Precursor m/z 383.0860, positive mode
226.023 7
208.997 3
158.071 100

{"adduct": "[M+H]+", "neutral_mass": "382.0793", "formula": "C19H19BrN4", "smiles": "Brc1cccc(C2(CNC(c3cccnc3)c3ncc[nH]3)CC2)c1", "instrument": "Orbitrap ID-X", "collision_energy": "NCE 15%"}
